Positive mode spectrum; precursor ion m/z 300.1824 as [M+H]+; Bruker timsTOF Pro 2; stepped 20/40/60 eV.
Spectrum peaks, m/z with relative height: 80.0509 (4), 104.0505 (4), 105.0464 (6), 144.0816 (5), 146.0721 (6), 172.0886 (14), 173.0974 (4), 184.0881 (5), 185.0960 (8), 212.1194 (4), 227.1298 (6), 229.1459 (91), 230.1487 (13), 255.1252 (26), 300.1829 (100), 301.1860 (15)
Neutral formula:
C16H21N5O
Give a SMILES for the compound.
CCNC(=O)N1CCC(c2cc(-c3ccncc3)[nH]n2)CC1
Compound:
N-ethyl-4-[5-(pyridin-4-yl)-1H-pyrazol-3-yl]piperidine-1-carboxamide
